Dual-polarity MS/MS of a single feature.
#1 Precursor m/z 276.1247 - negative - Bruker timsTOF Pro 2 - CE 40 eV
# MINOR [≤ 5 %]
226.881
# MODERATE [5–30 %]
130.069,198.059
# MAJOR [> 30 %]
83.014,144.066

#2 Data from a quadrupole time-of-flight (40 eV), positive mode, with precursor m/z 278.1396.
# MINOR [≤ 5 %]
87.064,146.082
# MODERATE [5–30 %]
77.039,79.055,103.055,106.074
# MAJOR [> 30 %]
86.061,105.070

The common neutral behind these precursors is 277.1320 from 276.1247 as [M-H]-, 277.1323 from 278.1396 as [M+H]+.
Provide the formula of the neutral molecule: C15H19NO4. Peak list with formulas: from the [M+H]+ precursor, 105.070 C8H9+; 103.055 C8H7+; 86.061 C4H8NO+; 79.055 C6H7+; 77.039 C6H5+. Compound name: 2-[4-(2-phenylpropanoyl)morpholin-3-yl]acetic acid. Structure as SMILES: C(C(=O)O)C1COCCN1C(=O)C(C)c1ccccc1.
